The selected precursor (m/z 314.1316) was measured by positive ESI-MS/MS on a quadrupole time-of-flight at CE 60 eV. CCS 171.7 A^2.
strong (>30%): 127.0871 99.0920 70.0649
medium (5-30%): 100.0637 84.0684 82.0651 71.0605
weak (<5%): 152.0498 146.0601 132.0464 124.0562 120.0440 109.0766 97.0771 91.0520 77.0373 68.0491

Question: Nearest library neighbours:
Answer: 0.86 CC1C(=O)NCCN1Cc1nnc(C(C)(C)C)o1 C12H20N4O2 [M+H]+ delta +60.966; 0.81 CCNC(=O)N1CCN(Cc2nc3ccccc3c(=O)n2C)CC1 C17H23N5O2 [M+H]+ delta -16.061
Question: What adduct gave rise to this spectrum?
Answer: [M+H]+
Question: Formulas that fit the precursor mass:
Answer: C14H17F2N3O3 (+1.7 ppm), C9H21ClFN7S (-2.7 ppm), C12H22F2NO4P (-3.6 ppm), C16H24ClNOS (-7.6 ppm), C11H21F2N3O3S (-9.1 ppm); 35 CHNOPSFCl formulas within 10 ppm
Question: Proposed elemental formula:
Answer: C14H17F2N3O3
Question: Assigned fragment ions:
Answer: 127.0871 C6H11N2O+, 99.0920 C5H11N2+, 70.0649 C4H8N+
Question: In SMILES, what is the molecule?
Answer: CC(C(=O)Nc1ccc(OC(F)F)cc1)N1CCNC(=O)C1
